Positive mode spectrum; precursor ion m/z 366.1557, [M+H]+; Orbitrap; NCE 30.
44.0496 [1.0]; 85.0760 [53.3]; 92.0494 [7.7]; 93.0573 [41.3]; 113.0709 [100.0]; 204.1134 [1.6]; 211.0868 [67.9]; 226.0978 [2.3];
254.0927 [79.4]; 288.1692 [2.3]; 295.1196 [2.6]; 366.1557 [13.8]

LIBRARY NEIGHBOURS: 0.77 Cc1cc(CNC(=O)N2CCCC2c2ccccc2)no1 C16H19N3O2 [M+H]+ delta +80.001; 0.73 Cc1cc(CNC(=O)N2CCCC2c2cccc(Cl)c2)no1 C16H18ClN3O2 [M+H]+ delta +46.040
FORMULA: C19H19N5O3
FRAGMENTS: 254.0927 C14H12N3O2+, 113.0709 C5H9N2O+, 93.0573 C6H7N+, 92.0494 C6H6N+, 85.0760 C4H9N2+
GROUPS: lactam, secondary amine, benzene ring, pyridine, piperazine
SMILES: CN1CC(c2nc(-c3cccc(OCc4cccnc4)c3)no2)NCC1=O
